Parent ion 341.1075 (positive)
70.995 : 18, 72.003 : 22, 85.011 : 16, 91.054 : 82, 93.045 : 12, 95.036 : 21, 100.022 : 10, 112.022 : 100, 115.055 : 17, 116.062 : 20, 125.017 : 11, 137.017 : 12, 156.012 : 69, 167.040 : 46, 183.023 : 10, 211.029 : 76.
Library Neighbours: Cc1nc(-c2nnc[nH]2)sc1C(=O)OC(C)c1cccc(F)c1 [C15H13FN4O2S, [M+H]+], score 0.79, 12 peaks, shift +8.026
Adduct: [M+H]+
Neutral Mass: 340.0994
Candidate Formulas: C17H16N4O2S (+2.4 ppm), C13H21FO7S (+3.0 ppm), C11H18F2N4O4S (-4.3 ppm), C16H20O6S (+6.4 ppm), C19H17ClN2O2 (+7.0 ppm); 90 CHNOPSFCl formulas within 10 ppm
Formula: C17H16N4O2S
Diagnostic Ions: 91.054 = benzyl/tropylium
Groups: ester, benzene ring, thiazole
Smiles: Cc1nc(-c2nnc[nH]2)sc1C(=O)OC1(Cc2ccccc2)CC1
Instrument: Bruker timsTOF Pro 2
Collision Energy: 60 eV
Ccs: 178.7
